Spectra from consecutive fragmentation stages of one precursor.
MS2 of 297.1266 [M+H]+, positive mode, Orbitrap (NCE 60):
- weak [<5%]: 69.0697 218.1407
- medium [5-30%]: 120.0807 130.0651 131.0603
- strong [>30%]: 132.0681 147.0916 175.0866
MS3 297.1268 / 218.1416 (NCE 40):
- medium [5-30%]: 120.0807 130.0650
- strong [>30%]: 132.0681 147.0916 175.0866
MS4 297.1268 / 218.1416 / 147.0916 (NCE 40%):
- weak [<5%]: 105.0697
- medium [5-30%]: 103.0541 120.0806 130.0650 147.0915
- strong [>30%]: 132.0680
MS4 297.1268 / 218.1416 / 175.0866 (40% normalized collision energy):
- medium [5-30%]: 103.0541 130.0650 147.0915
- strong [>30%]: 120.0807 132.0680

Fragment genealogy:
C14H21N2O3S+, minus CH3O2S gives C13H18N2O+, minus C4H7O gives C9H11N2+
C14H21N2O3S+, minus CH3O2S gives C13H18N2O+, minus C3H7 gives C10H11N2O+
formula	C14H20N2O3S
smiles	Cc1cccc(C2=NC(C(C)C)CO2)c1NS(C)(=O)=O
